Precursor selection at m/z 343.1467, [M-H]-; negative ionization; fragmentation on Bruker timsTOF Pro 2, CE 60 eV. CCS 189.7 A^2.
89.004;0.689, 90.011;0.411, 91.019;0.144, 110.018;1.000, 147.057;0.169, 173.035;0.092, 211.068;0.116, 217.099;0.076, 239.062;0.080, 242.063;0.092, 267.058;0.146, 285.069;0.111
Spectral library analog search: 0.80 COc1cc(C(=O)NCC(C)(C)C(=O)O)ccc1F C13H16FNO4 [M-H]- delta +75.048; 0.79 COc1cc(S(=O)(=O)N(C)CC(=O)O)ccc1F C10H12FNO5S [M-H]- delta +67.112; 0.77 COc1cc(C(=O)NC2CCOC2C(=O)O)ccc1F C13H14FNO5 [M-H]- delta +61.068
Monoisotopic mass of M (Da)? 344.1536
Candidate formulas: C10H23F2N6O3P (+0.7 ppm), C19H21FN2O3 (+1.0 ppm), C16H26Cl2N4 (+1.5 ppm), C18H26ClFO3 (-4.3 ppm); 60 CHNOPSFCl formulas within 10 ppm
What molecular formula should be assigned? C19H21FN2O3
Compound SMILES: COc1cc(C(=O)Nc2cc(NC(=O)C(C)C)ccc2C)ccc1F
Annotated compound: 4-fluoro-3-methoxy-N-[2-methyl-5-(2-methylpropanamido)phenyl]benzamide
